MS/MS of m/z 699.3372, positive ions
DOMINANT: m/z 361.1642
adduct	[2M+Na]+
formula	C19H22N4O2
fragments	361.1642 C19H22N4NaO2+
rdbe	11
instrument	Bruker timsTOF Pro 2
collision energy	stepped 20/40/60 eV
ccs	278.2
